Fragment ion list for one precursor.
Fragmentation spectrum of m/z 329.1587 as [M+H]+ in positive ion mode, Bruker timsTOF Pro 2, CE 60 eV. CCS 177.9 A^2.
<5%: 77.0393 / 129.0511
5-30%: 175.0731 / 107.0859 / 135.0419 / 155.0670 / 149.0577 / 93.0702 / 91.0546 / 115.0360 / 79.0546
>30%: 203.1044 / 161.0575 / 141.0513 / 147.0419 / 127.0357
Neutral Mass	328.1511
Precursor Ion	C15H20F3N4O+
Fragments	203.1044 C11H14F3+, 161.0575 C8H8F3+, 147.0419 C7H6F3+, 141.0513 C8H7F2+, 127.0357 C7H5F2+
Formula	C15H19F3N4O
Rdbe	7
Groups	amide; trifluoromethyl
Smiles	c1(CNC(=O)C23CC4CC(C2)CC(C(F)(F)F)(C4)C3)nnc[nH]1
